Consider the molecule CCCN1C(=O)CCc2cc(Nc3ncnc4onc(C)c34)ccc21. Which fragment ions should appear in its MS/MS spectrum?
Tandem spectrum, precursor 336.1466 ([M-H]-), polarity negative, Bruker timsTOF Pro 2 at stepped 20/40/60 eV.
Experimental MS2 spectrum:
data = [(196.052, 52), (237.077, 42, "C13H9N4O-"), (238.086, 94), (264.090, 388, "C14H10N5O-"), (265.096, 235), (266.089, 54), (278.105, 82, "C15H12N5O-"), (292.084, 48, "C15H10N5O2-"), (293.095, 50, "C15H11N5O2-"), (294.100, 70, "C15H12N5O2-"), (309.136, 48, "C17H17N4O2-"), (336.148, 999, "C18H18N5O2-")]
Ion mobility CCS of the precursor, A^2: 186.6
